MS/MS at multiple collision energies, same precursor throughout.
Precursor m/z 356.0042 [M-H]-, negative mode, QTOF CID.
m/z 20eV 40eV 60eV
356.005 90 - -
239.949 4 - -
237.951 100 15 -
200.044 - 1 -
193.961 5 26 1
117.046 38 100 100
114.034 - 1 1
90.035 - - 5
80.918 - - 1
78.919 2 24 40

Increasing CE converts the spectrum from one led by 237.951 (C9H5BrNO2-) to one led by 117.046 (C7H5N2-).
1. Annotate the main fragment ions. 237.951 C9H5BrNO2-, 193.961 C8H5BrN-, 117.046 C7H5N2-, 78.919 Br-
2. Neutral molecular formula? C16H12BrN3O2
3. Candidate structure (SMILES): N#Cc1cccc(NC(=O)CNC(=O)c2cccc(Br)c2)c1
